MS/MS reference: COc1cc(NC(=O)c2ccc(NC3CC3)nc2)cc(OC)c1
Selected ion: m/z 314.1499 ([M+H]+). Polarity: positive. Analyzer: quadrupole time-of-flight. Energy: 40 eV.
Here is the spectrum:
106.0658  6 | 118.0532  5 | 121.0401  21 |
133.0768  20 | 134.0607  10 | 135.0919  6 |
147.0559  4 | 154.0864  4 | 161.0717  100 |
256.1083  14 | 257.0988  9 | 270.1228  11 |
271.1300  11 | 284.1037  13 | 298.1197  9 |
314.1504  9
CCS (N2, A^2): 182.3
